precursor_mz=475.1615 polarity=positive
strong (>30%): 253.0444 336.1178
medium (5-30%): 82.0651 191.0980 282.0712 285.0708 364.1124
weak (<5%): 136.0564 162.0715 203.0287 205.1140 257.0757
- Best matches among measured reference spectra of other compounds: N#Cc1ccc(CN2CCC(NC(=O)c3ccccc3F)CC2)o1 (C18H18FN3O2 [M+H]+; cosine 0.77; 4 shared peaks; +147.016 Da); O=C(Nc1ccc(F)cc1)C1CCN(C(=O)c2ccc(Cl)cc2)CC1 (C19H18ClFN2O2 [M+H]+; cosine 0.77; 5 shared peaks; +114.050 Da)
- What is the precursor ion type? [M+H]+
- What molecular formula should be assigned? C23H24F2N4O3S
- What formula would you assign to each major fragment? 364.1124 C17H19FN3O3S+, 336.1178 C16H19FN3O2S+, 253.0444 C11H10FN2O2S+, 191.0980 C11H12FN2+, 82.0651 C5H8N+
- What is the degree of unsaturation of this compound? 13
- Can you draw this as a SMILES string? Cc1nn(-c2ccc(F)cc2)c(C)c1S(=O)(=O)N1CCC(C(=O)Nc2ccccc2F)CC1
- Instrument: Orbitrap ID-X
- Energy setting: NCE 30%
